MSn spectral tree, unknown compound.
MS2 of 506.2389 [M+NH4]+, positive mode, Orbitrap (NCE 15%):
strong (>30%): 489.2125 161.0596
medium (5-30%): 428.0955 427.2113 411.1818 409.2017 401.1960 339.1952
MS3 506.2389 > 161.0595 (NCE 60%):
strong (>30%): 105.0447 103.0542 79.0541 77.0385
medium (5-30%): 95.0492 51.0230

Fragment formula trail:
C26H36NO9+ -(C16H27NO7)-> C10H9O2+
- What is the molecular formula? C26H32O9
- Structural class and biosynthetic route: Terpenoids; Triterpenoids
- Candidate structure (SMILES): CC1(C)OC(=O)CC(O)C2(C)C1CC(=O)C1(C)C2C(O)CC2(C)C(c3ccoc3)OC(=O)C3OC321
